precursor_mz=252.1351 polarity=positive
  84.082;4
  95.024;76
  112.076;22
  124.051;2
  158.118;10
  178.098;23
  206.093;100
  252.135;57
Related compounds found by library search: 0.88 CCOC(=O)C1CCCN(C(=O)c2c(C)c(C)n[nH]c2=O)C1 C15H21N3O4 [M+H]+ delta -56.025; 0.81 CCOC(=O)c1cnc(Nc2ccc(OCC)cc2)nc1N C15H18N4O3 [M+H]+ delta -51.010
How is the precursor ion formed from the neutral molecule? [M+H]+
Which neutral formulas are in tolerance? C9H18FN3O4 (-1.2 ppm), C12H17N3O3 (+3.3 ppm), C10H19F2N3S (+4.2 ppm); 8 CHNOPSFCl formulas within 10 ppm
From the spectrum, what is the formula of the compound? C12H17N3O3
Give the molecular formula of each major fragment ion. 206.093 C10H12N3O2+, 178.098 C9H12N3O+, 158.118 C8H16NO2+, 112.076 C6H10NO+, 95.024 C4H3N2O+
Q: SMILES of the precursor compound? CCOC(=O)C1CCCN(C(=O)c2cc[nH]n2)C1
Instrument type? Bruker timsTOF Pro 2
Collision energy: 20 eV
